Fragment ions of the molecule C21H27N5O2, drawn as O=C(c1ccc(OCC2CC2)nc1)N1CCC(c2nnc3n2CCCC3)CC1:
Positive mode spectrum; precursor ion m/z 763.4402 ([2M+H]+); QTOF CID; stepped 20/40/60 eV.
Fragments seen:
MZ | I
176.0709 | 4
207.1612 | 3
328.1786 | 24
382.2252 | 100
